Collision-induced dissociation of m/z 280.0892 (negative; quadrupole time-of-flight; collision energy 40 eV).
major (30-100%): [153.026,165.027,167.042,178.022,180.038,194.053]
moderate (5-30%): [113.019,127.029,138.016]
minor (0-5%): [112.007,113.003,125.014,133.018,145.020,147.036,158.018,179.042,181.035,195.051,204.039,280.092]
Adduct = [M-H]-
Neutral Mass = 281.0976
Formula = C13H13F2N3O2
Precursor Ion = C13H12F2N3O2-
Name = 3-{[(6,7-difluoroquinazolin-4-yl)amino]methyl}oxolan-3-ol
Smiles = OC1(CNc2ncnc3cc(F)c(F)cc23)CCOC1
